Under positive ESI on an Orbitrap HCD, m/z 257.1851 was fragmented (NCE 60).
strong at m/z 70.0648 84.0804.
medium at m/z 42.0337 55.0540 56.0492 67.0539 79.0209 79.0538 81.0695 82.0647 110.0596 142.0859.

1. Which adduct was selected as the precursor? [M+H]+
2. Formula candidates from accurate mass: C13H24N2O3 (-3.4 ppm)
3. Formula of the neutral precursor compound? C13H24N2O3
4. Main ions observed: 142.0859 C7H12NO2+; 84.0804 C5H10N+; 82.0647 C5H8N+; 70.0648 C4H8N+; 67.0539 C5H7+; 56.0492 C3H6N+; 55.0540 C4H7+; 42.0337 C2H4N+
5. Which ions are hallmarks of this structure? 84.0804 = tetrahydropyridinium (piperidine type)
6. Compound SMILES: COC1CCCN(C(=O)NCCC2(O)CCC2)C1
